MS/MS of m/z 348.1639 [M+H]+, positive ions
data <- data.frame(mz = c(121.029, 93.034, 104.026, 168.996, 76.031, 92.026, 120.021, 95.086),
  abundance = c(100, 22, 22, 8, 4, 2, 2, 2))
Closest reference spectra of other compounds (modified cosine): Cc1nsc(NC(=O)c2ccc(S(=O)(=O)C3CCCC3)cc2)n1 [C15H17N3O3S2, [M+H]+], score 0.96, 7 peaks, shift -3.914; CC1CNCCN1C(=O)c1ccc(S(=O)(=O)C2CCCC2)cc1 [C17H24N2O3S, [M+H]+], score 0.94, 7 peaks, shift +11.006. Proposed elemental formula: C19H25NO3S. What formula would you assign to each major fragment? 168.996 C7H5O3S+; 104.026 C7H4O+; 93.034 C6H5O+. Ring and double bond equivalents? 8. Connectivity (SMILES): O=C(NCC1(C2CC2)CC1)c1ccc(S(=O)(=O)C2CCCC2)cc1. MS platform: Bruker timsTOF Pro 2. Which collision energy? 60 eV. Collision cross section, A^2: 191.6.
